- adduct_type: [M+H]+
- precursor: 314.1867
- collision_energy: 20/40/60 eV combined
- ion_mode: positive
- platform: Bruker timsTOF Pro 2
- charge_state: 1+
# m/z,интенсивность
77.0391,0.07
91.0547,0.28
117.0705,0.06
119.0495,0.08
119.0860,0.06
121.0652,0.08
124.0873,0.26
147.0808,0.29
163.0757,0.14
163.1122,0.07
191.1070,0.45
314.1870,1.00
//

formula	C18H23N3O2
smiles	CCOc1cc2c(cc1CNc1cc(C)nc(C)n1)OC(C)C2
name	N-[(5-ethoxy-2-methyl-2,3-dihydro-1-benzofuran-6-yl)methyl]-2,6-dimethylpyrimidin-4-amine
